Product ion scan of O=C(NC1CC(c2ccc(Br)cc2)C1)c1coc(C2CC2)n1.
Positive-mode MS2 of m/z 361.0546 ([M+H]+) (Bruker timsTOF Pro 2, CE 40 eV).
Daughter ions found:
115.055 (15, C9H7+), 127.055 (3, C10H7+), 128.063 (9, C10H8+), 129.071 (62, C10H9+), 130.078 (100, C10H10+), 136.040 (16, C7H6NO2+), 168.966 (2, C7H6Br+)
Ion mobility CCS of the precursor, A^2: 189.1
